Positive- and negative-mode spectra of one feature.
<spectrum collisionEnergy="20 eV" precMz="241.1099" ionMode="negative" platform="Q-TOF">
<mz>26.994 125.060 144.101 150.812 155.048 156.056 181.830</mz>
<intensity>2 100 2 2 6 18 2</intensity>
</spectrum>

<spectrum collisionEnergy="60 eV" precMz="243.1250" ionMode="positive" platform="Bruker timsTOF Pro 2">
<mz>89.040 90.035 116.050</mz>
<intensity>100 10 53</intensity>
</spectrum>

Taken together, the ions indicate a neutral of 242.1172 from 241.1099 as [M-H]-, 242.1177 from 243.1250 as [M+H]+.
{"formula": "C13H14N4O", "fragments": "from the [M+H]+ precursor, 116.050 C8H6N+, 89.040 C7H5+", "smiles": "CCCc1nnc(NCc2cccc(C#N)c2)o1"}
